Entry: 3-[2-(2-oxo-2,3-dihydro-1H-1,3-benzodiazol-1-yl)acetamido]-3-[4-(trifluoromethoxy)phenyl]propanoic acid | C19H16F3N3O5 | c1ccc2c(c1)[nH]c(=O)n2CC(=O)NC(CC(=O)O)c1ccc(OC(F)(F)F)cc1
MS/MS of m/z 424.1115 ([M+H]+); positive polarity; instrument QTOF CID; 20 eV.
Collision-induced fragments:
Peak m/z	Relative intensity	Ion
175.051	100	C9H7N2O2+
192.077	89	C9H10N3O2+
215.032	42	C10H6F3O2+
364.090	37	C17H13F3N3O3+
147.056	34	C8H7N2O+
424.112	26	C19H17F3N3O5+
190.048	21	C8H7F3NO+
233.042	20	C10H8F3O3+
191.032	20
406.101	14	C19H15F3N3O4+
174.067	6
250.069	2	C10H11F3NO3+
Ion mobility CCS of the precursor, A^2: 198.7
